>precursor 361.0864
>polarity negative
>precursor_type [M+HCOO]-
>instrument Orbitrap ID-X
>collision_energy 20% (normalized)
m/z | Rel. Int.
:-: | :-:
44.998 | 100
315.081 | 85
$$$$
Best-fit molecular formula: C16H16N2O3S
Annotated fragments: 315.081 C16H15N2O3S-
Substructures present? amide, furan, thiophene
Please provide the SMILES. O=C(Cc1c(C)noc1C)NCc1cc(-c2ccco2)cs1
